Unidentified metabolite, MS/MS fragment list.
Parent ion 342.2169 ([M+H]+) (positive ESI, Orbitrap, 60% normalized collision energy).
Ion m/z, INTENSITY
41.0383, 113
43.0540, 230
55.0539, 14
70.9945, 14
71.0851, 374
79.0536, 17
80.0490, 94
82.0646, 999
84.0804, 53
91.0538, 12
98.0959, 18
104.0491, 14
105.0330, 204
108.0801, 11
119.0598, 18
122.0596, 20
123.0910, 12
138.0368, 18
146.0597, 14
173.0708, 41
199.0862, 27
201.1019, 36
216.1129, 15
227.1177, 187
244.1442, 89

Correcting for [M+H]+, the parent compound comes out at 342.2169 - 1.0073 = 341.2096 Da.
Against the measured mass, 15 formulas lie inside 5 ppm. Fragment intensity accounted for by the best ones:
C15H28ClN7 +0.4 ppm, 87%
C10H25F2N9O2 -0.9 ppm, 83%
C20H27N3O2 -2.1 ppm, 97%
C11H29FN7O2P -2.4 ppm, 85%
C13H24FN9O +2.5 ppm, 94%
Fragment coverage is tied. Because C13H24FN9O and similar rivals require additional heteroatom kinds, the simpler C20H27N3O2 is chosen (-2.1 ppm; RDBE 9).
Peak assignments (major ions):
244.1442 C14H18N3O+, loss of C6H10O
227.1177 C14H15N2O+, loss of C6H13NO
105.0330 C7H5O+, loss of C13H23N3O
84.0804 C5H10N+, loss of C15H18N2O2; tetrahydropyridinium (piperidine type)
82.0646 C5H8N+, loss of C15H20N2O2
80.0490 C5H6N+, loss of C15H22N2O2
71.0851 C5H11+, loss of C15H17N3O2
43.0540 C3H7+, loss of C17H21N3O2
41.0383 C3H5+, loss of C17H23N3O2
Each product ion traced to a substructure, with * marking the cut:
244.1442 *N1CCC(Cc2nnc(-c3ccccc3)o2)CC1
227.1177 *CCC(CC*)Cc1nnc(-c2ccccc2)o1
84.0804 *C1CCN(*)CC1
82.0646 *C1CCN(*)CC1
Identified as CCC(CC)C(=O)N1CCC(Cc2nnc(-c3ccccc3)o2)CC1 (molecular formula C20H27N3O2).
